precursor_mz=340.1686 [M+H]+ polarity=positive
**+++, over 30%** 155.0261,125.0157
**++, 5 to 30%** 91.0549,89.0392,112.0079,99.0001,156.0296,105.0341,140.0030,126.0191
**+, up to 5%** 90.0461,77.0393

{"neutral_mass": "339.1601", "candidate_formulas": "C19H21F4N (+0.9 ppm), C18H26ClNO3 (+3.5 ppm), C13H27Cl2N5O (+6.1 ppm); 43 CHNOPSFCl formulas within 10 ppm", "formula": "C18H26ClNO3", "fragments": "155.0261 C8H8ClO+; 125.0157 C7H6Cl+; 112.0079 C6H5Cl+; 91.0549 C7H7+; 89.0392 C7H5+", "rdbe": "6", "smiles": "COc1ccc(Cl)c(CN2CCC(OC3CCOCC3)CC2)c1", "instrument": "Bruker timsTOF Pro 2", "collision_energy": "60 eV", "ccs": "185.8"}
